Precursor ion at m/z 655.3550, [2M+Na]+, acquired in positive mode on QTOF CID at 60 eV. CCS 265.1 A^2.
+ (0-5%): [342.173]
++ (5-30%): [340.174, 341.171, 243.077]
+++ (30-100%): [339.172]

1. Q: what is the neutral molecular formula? C15H28N2O3S
2. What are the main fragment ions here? 243.077 C8H16N2NaO3S+
3. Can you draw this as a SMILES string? N(C1CCC(C)CC1)S(=O)(=O)CC(=O)N1CCCC(C)C1
